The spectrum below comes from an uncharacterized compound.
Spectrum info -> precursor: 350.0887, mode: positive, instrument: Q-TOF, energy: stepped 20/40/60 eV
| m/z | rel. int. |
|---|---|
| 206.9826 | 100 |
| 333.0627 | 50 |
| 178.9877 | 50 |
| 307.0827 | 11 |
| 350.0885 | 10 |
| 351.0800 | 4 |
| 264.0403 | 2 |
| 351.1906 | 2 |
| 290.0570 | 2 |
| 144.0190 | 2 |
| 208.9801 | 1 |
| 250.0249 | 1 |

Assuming [M+H]+, subtracting the adduct gives 350.0887 - 1.0073 = 349.0814 Da for the neutral.
The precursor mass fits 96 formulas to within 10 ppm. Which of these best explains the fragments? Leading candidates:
C14H15ClF3N3O2 +2.7 ppm, 96%
C13H15F3N3O3P +3.2 ppm, 97%
C12H12ClN9O2 +3.4 ppm, 97%
C11H12N9O3P +3.9 ppm, 97%
The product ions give C14H15ClF3N3O2 and C12H12ClN9O2 the same support; formula: C14H15ClF3N3O2 (+2.7 ppm, RDBE 7).
Observed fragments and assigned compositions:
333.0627 C14H13ClF3N2O2+, loss of ammonia (H3N)
307.0827 C13H15ClF3N2O+, loss of isocyanic acid (CHNO)
206.9826 C8H3ClF3O+, loss of C6H13N3O
178.9877 C7H3ClF3+, loss of C7H13N3O2
Possible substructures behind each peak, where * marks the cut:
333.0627 *C(=O)N1CCCN(C(=O)c2cc(Cl)cc(C(F)(F)F)c2)CC1
307.0827 *N1CCCN(C(=O)c2cc(Cl)cc(C(F)(F)F)c2)CC1
206.9826 *C(=O)c1cc(Cl)cc(C(F)(F)F)c1
178.9877 *c1cc(Cl)cc(C(F)(F)F)c1
Formula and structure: C14H15ClF3N3O2; C(N)(=O)N1CCCN(C(=O)c2cc(Cl)cc(C(F)(F)F)c2)CC1
